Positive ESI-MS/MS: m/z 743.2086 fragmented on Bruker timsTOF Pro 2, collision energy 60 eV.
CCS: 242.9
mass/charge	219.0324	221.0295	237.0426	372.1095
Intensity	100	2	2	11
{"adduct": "[2M+H]+", "neutral_mass": "371.1012", "formula": "C17H17ClF3N3O"}
